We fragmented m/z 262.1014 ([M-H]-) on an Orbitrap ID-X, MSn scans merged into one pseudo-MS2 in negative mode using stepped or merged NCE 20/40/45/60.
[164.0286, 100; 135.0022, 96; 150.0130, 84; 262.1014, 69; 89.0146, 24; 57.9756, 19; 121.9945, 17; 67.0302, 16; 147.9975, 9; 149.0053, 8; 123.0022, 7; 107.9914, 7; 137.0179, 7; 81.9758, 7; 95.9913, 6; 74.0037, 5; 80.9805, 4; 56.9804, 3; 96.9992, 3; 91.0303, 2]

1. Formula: C13H17N3OS
2. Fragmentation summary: 164.0286 C7H6N3S-, 150.0130 C6H4N3S-, 135.0022 C6H3N2S-
3. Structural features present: alcohol; thiophene; pyrimidine
4. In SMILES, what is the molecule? OC1(CNc2ncnc3sccc23)CCCCC1
